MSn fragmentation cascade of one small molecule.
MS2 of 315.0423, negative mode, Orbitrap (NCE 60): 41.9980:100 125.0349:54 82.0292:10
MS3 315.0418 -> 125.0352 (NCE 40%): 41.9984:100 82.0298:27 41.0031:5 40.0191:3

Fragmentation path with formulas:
C13H10F3N2O2S- -(C8H5F3S)-> C5H5N2O2-
Adduct	[M-H]-
Formula	C13H11F3N2O2S
Smiles	O=c1cc(CSCc2cccc(C(F)(F)F)c2)[nH]c(=O)[nH]1
